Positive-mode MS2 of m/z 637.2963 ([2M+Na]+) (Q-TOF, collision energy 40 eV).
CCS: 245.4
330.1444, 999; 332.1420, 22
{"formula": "C15H21N3O4"}
